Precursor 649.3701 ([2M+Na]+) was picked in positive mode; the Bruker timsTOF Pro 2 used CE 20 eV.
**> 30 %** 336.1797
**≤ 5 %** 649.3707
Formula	C17H23N5O
Fragments	336.1797 C17H23N5NaO+
